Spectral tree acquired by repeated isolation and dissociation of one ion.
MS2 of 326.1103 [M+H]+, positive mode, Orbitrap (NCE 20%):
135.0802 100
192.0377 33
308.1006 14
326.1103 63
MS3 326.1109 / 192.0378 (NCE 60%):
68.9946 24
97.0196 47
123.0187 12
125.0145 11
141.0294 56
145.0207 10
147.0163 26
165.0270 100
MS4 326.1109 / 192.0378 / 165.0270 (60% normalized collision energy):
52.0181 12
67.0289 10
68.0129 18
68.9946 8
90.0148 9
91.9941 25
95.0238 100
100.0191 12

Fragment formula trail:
C15H15F3N3O2+, minus C9H10O gives C6H5F3N3O+, minus CHN gives C5H4F3N2O+
{"formula": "C15H14F3N3O2", "name": "N-[2-(3-methoxyphenyl)ethyl]-4-(trifluoromethyl)pyrimidine-2-carboxamide", "smiles": "COc1cccc(CCNC(=O)c2nccc(C(F)(F)F)n2)c1"}
